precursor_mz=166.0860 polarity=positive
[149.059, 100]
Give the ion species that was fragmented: [M+H]+
Formula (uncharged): C9H11NO2
Best-matching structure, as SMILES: Cc1ccc(C(=O)O)cc1CN
Which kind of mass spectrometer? Orbitrap ID-X
Which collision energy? NCE 15%
